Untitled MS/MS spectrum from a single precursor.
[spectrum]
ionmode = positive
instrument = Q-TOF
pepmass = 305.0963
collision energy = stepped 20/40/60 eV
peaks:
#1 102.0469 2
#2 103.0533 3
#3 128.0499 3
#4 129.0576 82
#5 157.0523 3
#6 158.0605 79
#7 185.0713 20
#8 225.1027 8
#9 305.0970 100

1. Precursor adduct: [M+H]+
2. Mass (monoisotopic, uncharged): 304.0882
3. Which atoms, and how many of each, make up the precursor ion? C15H17N2O3S+
4. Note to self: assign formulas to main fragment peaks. 185.0713 C11H9N2O+; 158.0605 C10H8NO+; 129.0576 C9H7N+
5. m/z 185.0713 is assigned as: C11H9N2O+
6. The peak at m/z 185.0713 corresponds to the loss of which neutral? C4H8O2S
7. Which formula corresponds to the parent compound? C15H16N2O3S
8. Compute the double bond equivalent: 9
9. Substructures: amide; sulfone; benzene ring; pyridine; pyrrolidine
10. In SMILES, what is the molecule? CS(=O)(=O)C1CCN(C(=O)c2cccc3ncccc23)C1
